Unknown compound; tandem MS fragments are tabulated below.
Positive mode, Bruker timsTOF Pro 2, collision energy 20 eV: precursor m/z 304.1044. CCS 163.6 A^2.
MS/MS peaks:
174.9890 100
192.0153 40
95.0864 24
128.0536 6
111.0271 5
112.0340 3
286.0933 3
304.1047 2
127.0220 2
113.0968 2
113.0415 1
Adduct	[M+H]+
Formula	C13H21NO3S2
Smiles	Cc1cc(S(=O)(=O)NC2CCCCC2CO)c(C)s1
Name	N-[2-(hydroxymethyl)cyclohexyl]-2,5-dimethylthiophene-3-sulfonamide
